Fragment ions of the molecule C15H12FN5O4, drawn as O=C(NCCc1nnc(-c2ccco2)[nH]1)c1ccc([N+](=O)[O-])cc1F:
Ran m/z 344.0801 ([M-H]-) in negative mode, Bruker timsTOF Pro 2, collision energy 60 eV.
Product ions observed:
mz	int	Annotation
90.011	0.11
120.009	1.00	C6H2NO2-
140.014	0.18
